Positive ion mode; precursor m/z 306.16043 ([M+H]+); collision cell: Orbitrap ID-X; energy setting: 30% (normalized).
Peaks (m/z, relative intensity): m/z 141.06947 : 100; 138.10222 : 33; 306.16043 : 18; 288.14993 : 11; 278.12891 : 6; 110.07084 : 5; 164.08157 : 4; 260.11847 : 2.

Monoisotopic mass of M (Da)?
305.1528
Assign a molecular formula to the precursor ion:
C19H20N3O+
Q: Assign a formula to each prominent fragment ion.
288.14993 C19H18N3+; 278.12891 C17H16N3O+; 141.06947 C11H9+; 138.10222 C7H12N3+; 110.07084 C5H8N3+
Peak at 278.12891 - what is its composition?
C17H16N3O+
Precursor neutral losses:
H2O (water) to 288.14993; C2H4 (ethylene) to 278.12891
Which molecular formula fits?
C19H19N3O
Calculate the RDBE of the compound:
12
Does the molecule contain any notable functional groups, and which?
amide, benzene ring, pyrazole
Identity:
CDK5 inhibitor 20-223
Deduced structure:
O=C(Cc1ccc2ccccc2c1)Nc1cc(C2CCC2)[nH]n1
